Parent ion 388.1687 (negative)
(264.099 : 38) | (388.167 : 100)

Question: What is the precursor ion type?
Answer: [M-H]-
Question: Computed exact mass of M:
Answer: 389.1764
Question: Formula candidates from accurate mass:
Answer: C21H20FN7 (-1.1 ppm), C16H29ClN5O2P (+3.2 ppm), C15H30F2NO6P (-4.9 ppm); 45 CHNOPSFCl formulas within 5 ppm
Question: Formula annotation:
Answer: C21H20FN7
Question: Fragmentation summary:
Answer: 264.099 C13H10N7-
Question: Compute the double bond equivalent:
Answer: 15
Question: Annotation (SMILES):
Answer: CC(Nc1cc(-c2cnn(C)c2)cc(Nc2cnccn2)n1)c1ccc(F)cc1
Question: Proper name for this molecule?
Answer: ilginatinib
Question: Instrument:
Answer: Orbitrap ID-X
Question: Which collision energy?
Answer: NCE 20/45/60 merged
